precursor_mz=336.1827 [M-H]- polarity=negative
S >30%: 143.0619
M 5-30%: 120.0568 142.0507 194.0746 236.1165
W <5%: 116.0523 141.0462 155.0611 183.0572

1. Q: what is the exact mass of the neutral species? 337.1903
2. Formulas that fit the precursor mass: C15H28FNO6 (-0.3 ppm), C19H23N5O (-0.8 ppm), C18H28ClN3O (-6.3 ppm); 21 CHNOPSFCl formulas within 10 ppm
3. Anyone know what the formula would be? C19H23N5O
4. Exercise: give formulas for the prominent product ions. 194.0746 C12H8N3-, 183.0572 C11H7N2O-, 155.0611 C10H7N2-, 143.0619 C9H7N2-, 141.0462 C9H5N2-, 120.0568 C6H6N3-
5. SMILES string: CCNC(=O)c1cc(NCc2cn(C)nc2CC)nc2ccccc12
6. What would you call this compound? N-ethyl-2-{[(3-ethyl-1-methyl-1H-pyrazol-4-yl)methyl]amino}quinoline-4-carboxamide
7. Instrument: Bruker timsTOF Pro 2
8. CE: 60 eV
9. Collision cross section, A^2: 187.2
